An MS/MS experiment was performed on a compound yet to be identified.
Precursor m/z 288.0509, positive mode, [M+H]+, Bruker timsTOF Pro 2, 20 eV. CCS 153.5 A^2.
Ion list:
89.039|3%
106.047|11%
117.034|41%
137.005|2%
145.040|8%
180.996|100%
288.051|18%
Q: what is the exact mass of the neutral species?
287.0428
Q: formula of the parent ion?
C12H12F2NO3S+
Major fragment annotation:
180.996 C8H5O3S+, 106.047 C4H6F2N+
Ion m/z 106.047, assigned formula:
C4H6F2N+
Neutral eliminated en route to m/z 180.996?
C4H7F2N
So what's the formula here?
C12H11F2NO3S
Rings/DBs:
7
Substructures:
sulfonamide; benzene ring; pyrrolidine; furan
Propose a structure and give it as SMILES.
O=S(=O)(c1cccc2ccoc12)N1CC(F)C(F)C1
